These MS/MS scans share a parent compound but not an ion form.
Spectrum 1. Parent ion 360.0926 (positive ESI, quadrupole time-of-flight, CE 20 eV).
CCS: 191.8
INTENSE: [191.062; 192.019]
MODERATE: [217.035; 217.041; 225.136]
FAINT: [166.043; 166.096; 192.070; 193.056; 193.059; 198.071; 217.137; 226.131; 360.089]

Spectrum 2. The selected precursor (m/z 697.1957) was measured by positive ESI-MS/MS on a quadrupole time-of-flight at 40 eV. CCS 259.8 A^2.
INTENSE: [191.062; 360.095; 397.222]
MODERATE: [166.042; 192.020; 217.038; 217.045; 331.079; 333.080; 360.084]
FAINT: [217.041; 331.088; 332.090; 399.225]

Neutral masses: 337.1034 from 360.0926 as [M+Na]+; 337.1032 from 697.1957 as [2M+Na]+.
- What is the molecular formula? C14H19N5OS2
- What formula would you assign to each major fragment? from the [M+Na]+ precursor, 217.041 C9H10N2NaOS+; 191.062 C8H12N2NaS+; 166.043 C7H8N3S+
- Output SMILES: CCCc1nnc(NC(=O)NC(c2ncc(C)s2)C2CC2)s1
